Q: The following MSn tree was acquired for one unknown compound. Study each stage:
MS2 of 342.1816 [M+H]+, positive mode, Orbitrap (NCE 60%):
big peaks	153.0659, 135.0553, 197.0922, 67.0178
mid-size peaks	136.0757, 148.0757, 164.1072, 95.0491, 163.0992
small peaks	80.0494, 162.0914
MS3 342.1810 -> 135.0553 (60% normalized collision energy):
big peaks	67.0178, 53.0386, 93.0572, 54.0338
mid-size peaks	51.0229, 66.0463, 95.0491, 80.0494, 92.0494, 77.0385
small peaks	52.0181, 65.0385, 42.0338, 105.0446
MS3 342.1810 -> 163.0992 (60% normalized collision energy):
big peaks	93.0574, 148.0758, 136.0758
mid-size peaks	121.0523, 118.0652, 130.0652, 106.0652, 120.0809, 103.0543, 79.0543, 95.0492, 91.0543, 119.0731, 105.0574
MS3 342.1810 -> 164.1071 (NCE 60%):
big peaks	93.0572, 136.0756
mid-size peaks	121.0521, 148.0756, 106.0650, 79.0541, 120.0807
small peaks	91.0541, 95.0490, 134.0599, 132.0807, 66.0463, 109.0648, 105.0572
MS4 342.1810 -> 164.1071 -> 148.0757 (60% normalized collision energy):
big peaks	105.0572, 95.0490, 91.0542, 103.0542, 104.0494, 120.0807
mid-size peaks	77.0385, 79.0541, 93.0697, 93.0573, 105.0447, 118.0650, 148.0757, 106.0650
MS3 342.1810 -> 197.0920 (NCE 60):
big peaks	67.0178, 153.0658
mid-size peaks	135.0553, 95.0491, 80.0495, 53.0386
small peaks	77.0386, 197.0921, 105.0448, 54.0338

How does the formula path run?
C19H24N3O3+ -(C12H17NO2)-> C7H7N2O+
C19H24N3O3+ -(C9H11N2O2)-> C10H13NO+
C19H24N3O3+ -(C9H10N2O2)-> C10H14NO+ -(CH4)-> C9H10NO+
Question: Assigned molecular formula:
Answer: C19H23N3O3
Question: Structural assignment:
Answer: COc1ccc2c(c1)CCCN2C(=O)c1n[nH]c2c1CC(C)OC2C
